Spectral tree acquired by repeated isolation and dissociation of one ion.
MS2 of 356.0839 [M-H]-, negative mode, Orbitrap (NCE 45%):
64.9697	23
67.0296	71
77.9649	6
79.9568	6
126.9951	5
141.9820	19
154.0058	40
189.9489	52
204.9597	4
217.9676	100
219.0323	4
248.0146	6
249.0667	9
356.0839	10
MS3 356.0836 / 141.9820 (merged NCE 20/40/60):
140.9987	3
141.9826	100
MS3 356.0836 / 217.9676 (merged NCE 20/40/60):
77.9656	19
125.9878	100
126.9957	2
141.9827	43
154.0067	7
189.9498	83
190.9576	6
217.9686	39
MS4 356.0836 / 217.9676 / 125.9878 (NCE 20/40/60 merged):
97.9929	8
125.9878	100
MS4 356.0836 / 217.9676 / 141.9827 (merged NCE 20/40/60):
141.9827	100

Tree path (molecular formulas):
C15H19ClN3O3S-, minus C8H14N2 gives C7H5ClNO3S-, minus CH2NO2S gives C6H3ClO-
Elemental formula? C15H20ClN3O3S. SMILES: CCCOc1cc(S(=O)(=O)NCCCn2ccnc2)ccc1Cl.
